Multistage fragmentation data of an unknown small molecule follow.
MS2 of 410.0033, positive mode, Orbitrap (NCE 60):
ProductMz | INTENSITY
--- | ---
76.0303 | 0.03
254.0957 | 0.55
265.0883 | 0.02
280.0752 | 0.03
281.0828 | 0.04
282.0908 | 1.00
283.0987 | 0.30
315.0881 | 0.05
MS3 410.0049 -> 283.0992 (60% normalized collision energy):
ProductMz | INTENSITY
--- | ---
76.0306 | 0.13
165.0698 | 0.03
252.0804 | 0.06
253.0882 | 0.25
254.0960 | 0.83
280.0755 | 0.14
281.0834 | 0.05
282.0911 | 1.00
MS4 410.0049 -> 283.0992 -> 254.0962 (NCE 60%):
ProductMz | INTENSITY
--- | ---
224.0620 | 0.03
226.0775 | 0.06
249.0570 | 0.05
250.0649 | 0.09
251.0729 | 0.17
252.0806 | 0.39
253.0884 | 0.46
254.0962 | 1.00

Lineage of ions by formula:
C20H13INO+ -(I)-> C20H13NO+ -(CHO)-> C19H12N+
adduct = [M+H-H2O]+
formula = C20H14INO2
smiles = O=C1c2ccccc2C(O)(c2ccccc2)N1c1ccc(I)cc1
